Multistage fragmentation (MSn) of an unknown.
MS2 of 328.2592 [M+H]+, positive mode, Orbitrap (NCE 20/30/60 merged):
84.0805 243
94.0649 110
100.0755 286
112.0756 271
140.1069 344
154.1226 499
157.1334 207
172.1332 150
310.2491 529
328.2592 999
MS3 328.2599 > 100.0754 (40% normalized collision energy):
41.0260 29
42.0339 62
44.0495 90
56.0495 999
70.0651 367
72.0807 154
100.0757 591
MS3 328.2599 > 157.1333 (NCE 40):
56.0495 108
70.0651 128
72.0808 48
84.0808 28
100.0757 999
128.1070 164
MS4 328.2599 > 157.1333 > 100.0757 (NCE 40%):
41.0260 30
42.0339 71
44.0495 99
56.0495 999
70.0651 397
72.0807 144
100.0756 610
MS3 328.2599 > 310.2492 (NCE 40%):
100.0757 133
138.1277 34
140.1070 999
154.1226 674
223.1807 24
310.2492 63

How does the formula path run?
C17H34N3O3+ -(C12H24N2O2)-> C5H10NO+
C17H34N3O3+ -(C9H17NO2)-> C8H17N2O+ -(C3H7N)-> C5H10NO+
C17H34N3O3+ -(H2O)-> C17H32N3O2+
Formula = C17H33N3O3
Smiles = CC(C)N1CCC(C(=O)NCC(C)(O)CN2CCOCC2)CC1
